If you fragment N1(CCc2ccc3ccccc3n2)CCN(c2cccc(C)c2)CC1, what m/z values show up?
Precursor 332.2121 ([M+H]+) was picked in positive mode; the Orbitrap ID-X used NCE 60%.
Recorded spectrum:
strong (>30%): 70.0649 [C4H8N+] 146.0964 [C10H12N+]
medium (5-30%): 42.0337 [C2H4N+] 118.0649 [C8H8N+] 174.1154 [C11H14N2+] 189.1389 [C12H17N2+]
